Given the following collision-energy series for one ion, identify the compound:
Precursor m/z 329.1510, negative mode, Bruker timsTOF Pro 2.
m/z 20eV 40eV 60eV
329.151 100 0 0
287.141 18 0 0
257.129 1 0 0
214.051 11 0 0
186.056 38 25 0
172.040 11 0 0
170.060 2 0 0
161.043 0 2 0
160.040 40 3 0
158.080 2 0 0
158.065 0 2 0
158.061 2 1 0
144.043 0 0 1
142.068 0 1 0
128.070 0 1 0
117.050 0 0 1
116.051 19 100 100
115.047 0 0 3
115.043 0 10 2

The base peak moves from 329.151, C18H21N2O4-, at the lowest energy to 116.051, C8H6N-, at the highest.
In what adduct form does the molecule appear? [M-H]-. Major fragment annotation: 287.141 C16H19N2O3-, 214.051 C12H8NO3-, 186.056 C11H8NO2-, 172.040 C10H6NO2-, 160.040 C9H6NO2-, 116.051 C8H6N-. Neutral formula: C18H22N2O4. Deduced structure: CC1CN(C(=O)C(C)OC(=O)c2cc3ccccc3[nH]2)CC(C)O1. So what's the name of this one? 1-(2,6-dimethylmorpholin-4-yl)-1-oxopropan-2-yl 1H-indole-2-carboxylate.
